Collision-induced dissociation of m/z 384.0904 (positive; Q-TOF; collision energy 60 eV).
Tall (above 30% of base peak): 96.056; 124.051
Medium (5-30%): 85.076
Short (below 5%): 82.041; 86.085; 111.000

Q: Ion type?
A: [M+H]+
Q: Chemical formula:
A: C15H18ClN5O3S
Q: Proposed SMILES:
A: O=C(CCc1nnc[nH]1)N1CCN(S(=O)(=O)c2ccc(Cl)cc2)CC1
